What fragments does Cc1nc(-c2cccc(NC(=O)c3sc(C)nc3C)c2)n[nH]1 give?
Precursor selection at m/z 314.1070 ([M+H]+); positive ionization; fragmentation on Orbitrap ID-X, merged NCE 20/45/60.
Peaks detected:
strong (>30%): 70.995 112.021 [C5H6NS+] 114.037 [C5H8NS+] 140.016 [C6H6NOS+] 314.107 [C15H16N5OS+]
medium (5-30%): 44.979 73.010 201.077 [C10H9N4O+]
weak (<5%): 57.044 158.071 [C9H8N3+] 173.082 [C9H9N4+] 175.098 [C9H11N4+]
